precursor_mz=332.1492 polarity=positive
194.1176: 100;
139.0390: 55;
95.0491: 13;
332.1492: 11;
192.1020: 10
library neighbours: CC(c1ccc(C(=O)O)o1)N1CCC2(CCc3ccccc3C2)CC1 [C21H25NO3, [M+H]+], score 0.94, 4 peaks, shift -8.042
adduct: [M+H]+
candidate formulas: C18H21NO5 (-0.1 ppm), C10H23ClFN5O4 (-1.0 ppm), C11H27ClN3O4P (-2.6 ppm), C11H18F5N5O (-3.7 ppm), C11H18FN7O4 (+4.5 ppm); 21 CHNOPSFCl formulas within 5 ppm
formula: C18H21NO5
precursor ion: C18H22NO5+
smiles: COc1cc2c(cc1OC)CN(C(C)c1ccc(C(=O)O)o1)CC2
instrument: Orbitrap ID-X
collision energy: 15% (normalized)
